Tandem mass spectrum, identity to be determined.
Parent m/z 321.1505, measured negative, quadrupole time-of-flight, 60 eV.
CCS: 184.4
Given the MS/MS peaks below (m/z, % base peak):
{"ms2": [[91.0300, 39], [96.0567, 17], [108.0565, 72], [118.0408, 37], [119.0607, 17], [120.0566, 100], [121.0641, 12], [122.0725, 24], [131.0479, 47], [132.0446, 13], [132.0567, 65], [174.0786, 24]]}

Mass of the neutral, [M-H]- basis: 321.1505 + 1.0073 = 322.1578 Da
Mass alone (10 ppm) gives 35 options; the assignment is C14H22N6OS, error +0.6 ppm, RDBE 7.
Fragment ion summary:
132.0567 C7H6N3-, loss of C7H15N3OS
122.0725 C6H8N3-, loss of C8H13N3OS
120.0566 C6H6N3-, loss of C8H15N3OS
119.0607 C7H7N2-, loss of C7H14N4OS
118.0408 C6H4N3-, loss of C8H17N3OS
108.0565 C5H6N3-, loss of C9H15N3OS
96.0567 C4H6N3-, loss of C10H15N3OS
91.0300 C5H3N2-, loss of C9H18N4OS
Fragment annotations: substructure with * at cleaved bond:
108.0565 *CC(*)c1nc(C)n[nH]1
96.0567 *C(*)c1nc(C)n[nH]1
Best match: COC1CC(c2nc(C)n[nH]2)N(c2nc(C(C)(C)C)ns2)C1 [C14H22N6OS]
